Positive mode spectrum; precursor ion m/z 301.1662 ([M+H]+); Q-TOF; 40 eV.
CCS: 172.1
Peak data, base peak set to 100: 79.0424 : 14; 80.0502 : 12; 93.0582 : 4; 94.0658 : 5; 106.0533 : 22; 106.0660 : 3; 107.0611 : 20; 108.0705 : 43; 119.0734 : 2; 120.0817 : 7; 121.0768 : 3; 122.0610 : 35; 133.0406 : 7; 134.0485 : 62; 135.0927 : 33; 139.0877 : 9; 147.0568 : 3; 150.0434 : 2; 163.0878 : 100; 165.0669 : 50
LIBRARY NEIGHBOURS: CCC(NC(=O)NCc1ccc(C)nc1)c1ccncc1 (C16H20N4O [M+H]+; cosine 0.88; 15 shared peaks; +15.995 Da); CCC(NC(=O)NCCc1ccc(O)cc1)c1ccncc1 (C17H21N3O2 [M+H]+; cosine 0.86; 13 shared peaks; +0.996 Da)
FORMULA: C16H20N4O2
FRAGMENTS: 165.0669 C8H9N2O2+; 163.0878 C9H11N2O+; 135.0927 C8H11N2+; 134.0485 C7H6N2O+; 122.0610 C7H8NO+; 108.0705 C6H8N2+; 107.0611 C6H7N2+; 106.0533 C6H6N2+
GROUPS: methoxy; urea; pyridine
SMILES: CCC(NC(=O)NCc1ccc(OC)nc1)c1ccncc1
